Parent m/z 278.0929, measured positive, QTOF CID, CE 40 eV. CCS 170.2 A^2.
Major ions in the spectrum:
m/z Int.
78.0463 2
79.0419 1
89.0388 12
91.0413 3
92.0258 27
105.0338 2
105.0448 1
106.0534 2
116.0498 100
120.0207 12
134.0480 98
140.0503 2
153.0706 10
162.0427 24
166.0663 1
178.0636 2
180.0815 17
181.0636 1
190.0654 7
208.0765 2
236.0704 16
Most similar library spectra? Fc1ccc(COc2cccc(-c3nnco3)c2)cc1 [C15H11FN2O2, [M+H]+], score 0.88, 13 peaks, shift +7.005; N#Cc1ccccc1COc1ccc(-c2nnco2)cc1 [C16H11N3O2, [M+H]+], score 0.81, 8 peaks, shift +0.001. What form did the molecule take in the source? [M+H]+. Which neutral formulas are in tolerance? C16H11N3O2 (+1.8 ppm), C8H16ClN7S (-7.3 ppm), C9H8FN9O (+7.4 ppm), C12H17ClFNO3 (-8.9 ppm), C9H16FN5S2 (+9.1 ppm); 29 CHNOPSFCl formulas within 10 ppm. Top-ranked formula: C16H11N3O2. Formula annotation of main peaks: 236.0704 C15H10NO2+; 190.0654 C14H8N+; 180.0815 C13H10N+; 162.0427 C8H6N2O2+; 153.0706 C12H9+; 134.0480 C7H6N2O+; 116.0498 C8H6N+; 89.0388 C7H5+. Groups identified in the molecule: nitrile, benzene ring. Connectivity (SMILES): N#Cc1ccc(COc2cccc(-c3nnco3)c2)cc1.
